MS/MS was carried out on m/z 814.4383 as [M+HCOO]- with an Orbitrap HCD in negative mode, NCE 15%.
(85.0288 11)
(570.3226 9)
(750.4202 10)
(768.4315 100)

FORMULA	C43H63NO11
FRAGMENTS	768.4315 C43H62NO11-, 750.4202 C43H60NO10-, 570.3226 C36H44NO5-, 85.0288 C4H5O2-
NEUTRAL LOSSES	CH2O2 (formic acid from the adduct) to 768.4315
CLASS	Macrolides and analogues / Milbemycins
SMILES	COC1CC(OC2C(C)=CCC3CC(CC4(CCC(C)C(C5CCCCC5)O4)O3)OC(=O)C3C=C(C)C(=NO)C4OCC(=CC=CC2C)C34O)OC(C)C1O
NAME	selamectin
